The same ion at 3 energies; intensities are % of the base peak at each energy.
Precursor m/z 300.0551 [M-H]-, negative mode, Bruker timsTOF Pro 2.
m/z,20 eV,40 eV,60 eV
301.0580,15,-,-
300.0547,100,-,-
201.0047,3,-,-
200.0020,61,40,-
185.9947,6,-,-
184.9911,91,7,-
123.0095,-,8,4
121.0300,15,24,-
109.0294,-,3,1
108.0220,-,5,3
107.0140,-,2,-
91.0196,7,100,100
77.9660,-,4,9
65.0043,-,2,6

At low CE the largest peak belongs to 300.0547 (C12H14NO6S-); by high CE, 91.0196 (C6H3O-) is largest.
Fragments	200.0020 C7H6NO4S-, 184.9911 C7H5O4S-, 121.0300 C7H5O2-, 91.0196 C6H3O-
Formula	C12H15NO6S
Smiles	CC(C)C(NS(=O)(=O)c1cccc2c1OCO2)C(=O)O
